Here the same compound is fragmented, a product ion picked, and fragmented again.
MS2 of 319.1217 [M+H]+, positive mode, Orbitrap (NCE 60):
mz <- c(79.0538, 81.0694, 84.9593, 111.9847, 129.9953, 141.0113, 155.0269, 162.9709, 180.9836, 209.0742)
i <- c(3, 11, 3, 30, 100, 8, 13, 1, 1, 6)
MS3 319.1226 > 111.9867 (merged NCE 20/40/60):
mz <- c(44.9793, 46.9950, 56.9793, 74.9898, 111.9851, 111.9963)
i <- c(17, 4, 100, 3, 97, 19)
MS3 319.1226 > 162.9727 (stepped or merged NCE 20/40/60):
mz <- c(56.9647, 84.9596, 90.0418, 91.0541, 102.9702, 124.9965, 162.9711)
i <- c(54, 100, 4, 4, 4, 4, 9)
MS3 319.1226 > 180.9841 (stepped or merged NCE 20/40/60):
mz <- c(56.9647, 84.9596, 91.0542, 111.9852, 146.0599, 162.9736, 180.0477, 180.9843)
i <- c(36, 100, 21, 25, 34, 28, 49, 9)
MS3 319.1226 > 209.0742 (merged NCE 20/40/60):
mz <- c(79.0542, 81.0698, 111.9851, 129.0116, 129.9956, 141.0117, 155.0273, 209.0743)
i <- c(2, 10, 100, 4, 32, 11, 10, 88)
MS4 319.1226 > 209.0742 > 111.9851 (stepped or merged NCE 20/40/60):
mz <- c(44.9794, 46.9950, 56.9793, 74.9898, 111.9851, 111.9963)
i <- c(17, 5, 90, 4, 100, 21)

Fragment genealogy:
C15H19N4O2S+ -(C8H18N3)-> C7HNO2S+
C15H19N4O2S+ -(C5H6N2O)-> C10H13N2OS+ -(C6H11N)-> C4H2NOS+
FORMULA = C15H18N4O2S
SMILES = Cc1cnc(OCC2CCCN(C(=O)c3cscn3)C2)nc1
